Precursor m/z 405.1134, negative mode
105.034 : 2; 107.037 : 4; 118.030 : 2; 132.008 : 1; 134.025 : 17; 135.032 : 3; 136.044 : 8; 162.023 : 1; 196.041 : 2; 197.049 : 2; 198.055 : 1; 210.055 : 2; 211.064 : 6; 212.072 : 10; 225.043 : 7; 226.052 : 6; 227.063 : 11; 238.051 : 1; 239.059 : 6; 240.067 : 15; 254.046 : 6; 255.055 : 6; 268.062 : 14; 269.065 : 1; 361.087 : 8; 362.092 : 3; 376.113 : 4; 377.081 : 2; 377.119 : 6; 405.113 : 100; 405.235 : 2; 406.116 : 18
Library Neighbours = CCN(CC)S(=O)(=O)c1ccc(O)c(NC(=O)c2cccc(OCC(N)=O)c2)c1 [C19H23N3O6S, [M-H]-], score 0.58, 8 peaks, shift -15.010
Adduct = [M-H]-
Candidate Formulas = C14H25F3N2O4S2 (-0.3 ppm), C16H23FN2O7S (-0.8 ppm), C11H20FN10O2PS (-1.5 ppm), C19H22N2O6S (+2.0 ppm), C12H16F6N6O3 (+4.6 ppm); 189 CHNOPSFCl formulas within 10 ppm
Formula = C19H22N2O6S
Smiles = CCN(CC)S(=O)(=O)c1cc(C(=O)Nc2ccc3c(c2)OCO3)ccc1OC
Instrument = Bruker timsTOF Pro 2
Collision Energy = stepped 20/40/60 eV
Ccs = 200.4
